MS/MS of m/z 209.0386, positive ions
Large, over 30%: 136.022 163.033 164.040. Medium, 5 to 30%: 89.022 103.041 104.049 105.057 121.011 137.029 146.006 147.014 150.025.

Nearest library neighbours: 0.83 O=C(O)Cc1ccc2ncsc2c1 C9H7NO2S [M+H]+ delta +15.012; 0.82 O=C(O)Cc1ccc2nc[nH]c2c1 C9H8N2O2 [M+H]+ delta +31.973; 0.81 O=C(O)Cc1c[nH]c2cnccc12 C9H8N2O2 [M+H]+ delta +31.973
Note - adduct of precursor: [M+H]+
Which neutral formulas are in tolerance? C9H5F5 (+0.9 ppm), C7H2F2N6 (+2.0 ppm), C6H9FN2O3S (-2.2 ppm), C9H8N2O2S (+3.2 ppm); 5 CHNOPSFCl formulas within 5 ppm
Molecular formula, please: C9H8N2O2S
Precursor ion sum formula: C9H9N2O2S+
Which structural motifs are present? carboxylic acid, benzene ring, thiazole
Output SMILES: Nc1nc2ccc(CC(=O)O)cc2s1
MS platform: Orbitrap ID-X
Energy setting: NCE 60%
